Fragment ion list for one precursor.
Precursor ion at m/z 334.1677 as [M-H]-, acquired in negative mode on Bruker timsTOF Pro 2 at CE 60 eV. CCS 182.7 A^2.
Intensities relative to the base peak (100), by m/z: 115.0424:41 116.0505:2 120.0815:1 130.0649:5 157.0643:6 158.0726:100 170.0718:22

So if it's [M-H]-, the molecule itself is 334.1677 + 1.0073 = 335.1750 Da.
10 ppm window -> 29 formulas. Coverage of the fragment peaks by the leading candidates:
C19H21N5O +1.1 ppm, 100%
C16H22FN5O2 -2.3 ppm, 100%
C17H26N3O2P -3.8 ppm, 100%
C18H26ClN3O -4.4 ppm, 100%
C18H25NO5 +5.1 ppm, 100%
Fragment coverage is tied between C19H21N5O and C18H25NO5; the assignment is C19H21N5O (+1.1 ppm, RDBE 12).
Top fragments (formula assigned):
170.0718 C10H8N3-, loss of C9H12N2O
158.0726 C9H8N3-, loss of C10H12N2O
130.0649 C9H8N-, loss of C10H12N4O
115.0424 C8H5N-, loss of C11H15N4O
Bond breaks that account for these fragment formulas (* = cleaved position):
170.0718 *CCc1nc(-c2ccccc2)n[nH]1
158.0726 *Cc1nc(-c2ccccc2)n[nH]1
Formula C19H21N5O - structure CC(C)(C(=O)NCCc1nc(-c2ccccc2)n[nH]1)c1ccccn1.
